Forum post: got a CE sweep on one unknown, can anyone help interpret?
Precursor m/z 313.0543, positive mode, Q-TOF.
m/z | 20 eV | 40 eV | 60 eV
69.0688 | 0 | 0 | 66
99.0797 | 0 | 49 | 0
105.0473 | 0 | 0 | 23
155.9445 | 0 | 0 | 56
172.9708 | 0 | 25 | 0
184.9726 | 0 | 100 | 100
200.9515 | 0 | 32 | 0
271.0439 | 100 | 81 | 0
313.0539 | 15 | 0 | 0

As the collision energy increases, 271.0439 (C11H16BrN2O+) gives way to 184.9726 (C6H6BrN2+) as the dominant ion.
Q: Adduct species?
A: [M+H]+
Q: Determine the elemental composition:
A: C13H17BrN2O2
Q: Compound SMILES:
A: c1(N(CC2CCOCC2)C(C)=O)ccc(Br)cn1
